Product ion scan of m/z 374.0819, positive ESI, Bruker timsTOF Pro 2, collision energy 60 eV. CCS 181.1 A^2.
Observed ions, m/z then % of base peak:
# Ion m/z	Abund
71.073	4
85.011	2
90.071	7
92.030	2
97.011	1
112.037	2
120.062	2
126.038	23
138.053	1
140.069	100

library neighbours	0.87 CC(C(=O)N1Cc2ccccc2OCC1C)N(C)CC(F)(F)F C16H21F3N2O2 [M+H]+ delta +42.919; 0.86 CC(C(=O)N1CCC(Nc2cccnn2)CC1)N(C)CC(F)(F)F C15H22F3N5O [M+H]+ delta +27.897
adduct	[M+H]+
candidate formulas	C12H18F3N3O3S2 (+1.2 ppm), C10H16FN3O11 (-6.1 ppm), C11H21Cl2F4N3S (-6.2 ppm), C14H14ClF6N3 (-9.2 ppm); 144 CHNOPSFCl formulas within 10 ppm
formula	C12H18F3N3O3S2
fragments	140.069 C5H9F3N+, 71.073 C4H9N+
name	2-[methyl(2,2,2-trifluoroethyl)amino]-N-{[5-(methylsulfamoyl)thiophen-2-yl]methyl}propanamide
smiles	CNS(=O)(=O)c1ccc(CNC(=O)C(C)N(C)CC(F)(F)F)s1
